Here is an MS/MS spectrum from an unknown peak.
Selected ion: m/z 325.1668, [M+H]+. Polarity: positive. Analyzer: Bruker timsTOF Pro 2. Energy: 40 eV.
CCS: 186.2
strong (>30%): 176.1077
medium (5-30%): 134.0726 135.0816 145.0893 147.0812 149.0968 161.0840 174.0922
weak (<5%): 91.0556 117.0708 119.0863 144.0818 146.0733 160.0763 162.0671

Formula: C18H20N4O2
Smiles: COc1ccc2c(c1)CN(Cc1cc(-c3cnn(C)c3)no1)CC2
